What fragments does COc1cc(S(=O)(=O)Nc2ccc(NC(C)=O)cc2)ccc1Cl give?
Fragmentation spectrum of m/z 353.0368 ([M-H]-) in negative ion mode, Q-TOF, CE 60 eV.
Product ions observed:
118.029, Intensität 0.41 <C7H4NO->
125.987, Intensität 1.00
159.057, Intensität 0.30
178.006, Intensität 0.43
195.056, Intensität 0.35
204.022, Intensität 0.29
215.014, Intensität 0.35
287.012, Intensität 0.71
